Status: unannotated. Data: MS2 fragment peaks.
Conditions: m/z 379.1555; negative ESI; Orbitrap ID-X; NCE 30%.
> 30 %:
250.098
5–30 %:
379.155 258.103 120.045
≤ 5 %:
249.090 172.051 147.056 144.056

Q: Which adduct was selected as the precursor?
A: [M-H]-
Q: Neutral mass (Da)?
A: 380.1637
Q: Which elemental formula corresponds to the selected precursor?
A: C24H19N4O-
Q: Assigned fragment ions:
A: 258.103 C17H12N3-, 250.098 C15H12N3O-, 144.056 C8H6N3-, 120.045 C7H6NO-
Q: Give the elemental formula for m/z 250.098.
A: C15H12N3O-
Q: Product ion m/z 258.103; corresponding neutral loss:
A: C7H7NO
Q: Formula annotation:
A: C24H20N4O
Q: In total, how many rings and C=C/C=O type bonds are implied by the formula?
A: 17
Q: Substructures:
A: amide, benzene ring, indole, imidazole
Q: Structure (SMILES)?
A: c1cccc(C(=O)NC(Cc2c[nH]c3ccccc23)c2nc3ccccc3[nH]2)c1
